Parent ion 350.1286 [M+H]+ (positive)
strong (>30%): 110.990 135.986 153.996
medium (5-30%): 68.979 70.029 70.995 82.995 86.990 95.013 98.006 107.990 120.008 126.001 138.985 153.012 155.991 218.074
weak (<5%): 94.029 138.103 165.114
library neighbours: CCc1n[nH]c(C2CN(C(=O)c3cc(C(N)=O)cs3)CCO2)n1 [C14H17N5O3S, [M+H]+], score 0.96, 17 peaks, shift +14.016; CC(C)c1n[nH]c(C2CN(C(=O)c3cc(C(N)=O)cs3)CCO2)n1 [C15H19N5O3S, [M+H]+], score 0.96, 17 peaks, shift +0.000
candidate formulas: C15H19N5O3S (+1.3 ppm), C12H25F2NO4S2 (+5.8 ppm), C9H19ClF3N7O2 (-7.9 ppm); 79 CHNOPSFCl formulas within 10 ppm
formula: C15H19N5O3S
smiles: CCCc1n[nH]c(C2CN(C(=O)c3cc(C(N)=O)cs3)CCO2)n1
instrument: Bruker timsTOF Pro 2
collision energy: 60 eV
ccs: 182.0
